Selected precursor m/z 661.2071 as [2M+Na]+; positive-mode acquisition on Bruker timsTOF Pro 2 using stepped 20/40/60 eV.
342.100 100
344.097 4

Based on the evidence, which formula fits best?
C16H18ClN3O2
